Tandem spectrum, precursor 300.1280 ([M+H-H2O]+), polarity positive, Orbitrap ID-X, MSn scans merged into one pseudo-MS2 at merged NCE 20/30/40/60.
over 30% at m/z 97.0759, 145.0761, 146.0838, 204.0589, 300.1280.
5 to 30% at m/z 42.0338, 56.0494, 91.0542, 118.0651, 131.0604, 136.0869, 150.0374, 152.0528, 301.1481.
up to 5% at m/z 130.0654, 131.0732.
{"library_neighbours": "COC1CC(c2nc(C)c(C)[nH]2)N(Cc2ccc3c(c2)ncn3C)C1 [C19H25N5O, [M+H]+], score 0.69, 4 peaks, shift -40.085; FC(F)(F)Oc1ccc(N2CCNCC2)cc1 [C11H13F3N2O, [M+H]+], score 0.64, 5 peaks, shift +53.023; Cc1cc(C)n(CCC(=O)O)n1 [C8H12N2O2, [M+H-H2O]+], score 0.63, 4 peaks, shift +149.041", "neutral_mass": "317.1310", "formula": "C15H19N5OS", "rdbe": "9", "smiles": "O=C(Cn1nc(C)cc1C)NNC(=S)Nc1cccc(C)c1"}
